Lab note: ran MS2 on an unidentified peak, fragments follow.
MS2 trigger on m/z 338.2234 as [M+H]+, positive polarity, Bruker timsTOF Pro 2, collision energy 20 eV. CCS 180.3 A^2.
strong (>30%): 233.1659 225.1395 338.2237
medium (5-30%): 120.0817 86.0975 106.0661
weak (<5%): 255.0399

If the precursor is [M+H]+, then M = 338.2234 - 1.0073 = 337.2161 Da.
Of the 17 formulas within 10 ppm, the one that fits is C21H27N3O (+2.1 ppm, RDBE 10).
Reading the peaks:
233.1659 C14H21N2O+, loss of C7H7N
225.1395 C15H17N2+, loss of C6H11NO
120.0817 C8H10N+, loss of C13H18N2O; phenylalanine immonium
106.0661 C7H8N+, loss of C14H20N2O
86.0975 C5H12N+, loss of C16H16N2O
Assign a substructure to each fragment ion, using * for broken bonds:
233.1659 *NC(Cc1ccccc1)C(=O)N1CCCCC1
225.1395 *C(Cc1ccccc1)NC(C)c1cccnc1
120.0817 *NC(*)Cc1ccccc1
106.0661 *C(C)c1cccnc1
Match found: C21H27N3O / CC(NC(Cc1ccccc1)C(=O)N1CCCCC1)c1cccnc1
